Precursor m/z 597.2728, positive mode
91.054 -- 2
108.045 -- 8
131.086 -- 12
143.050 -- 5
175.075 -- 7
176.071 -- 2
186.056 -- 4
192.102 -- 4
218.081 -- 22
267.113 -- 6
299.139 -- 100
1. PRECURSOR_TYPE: [2M+H]+
2. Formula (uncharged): C17H18N2O3
3. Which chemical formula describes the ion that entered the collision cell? C34H37N4O6+
4. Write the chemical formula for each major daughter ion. 299.139 C17H19N2O3+; 218.081 C12H12NO3+; 131.086 C10H11+
5. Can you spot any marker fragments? 91.054 = benzyl/tropylium
6. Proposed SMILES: COC(=O)c1cccc2c1CCN(C(=O)c1c[nH]cc1C)C2
7. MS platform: Bruker timsTOF Pro 2
8. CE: stepped 20/40/60 eV
9. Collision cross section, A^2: 236.4
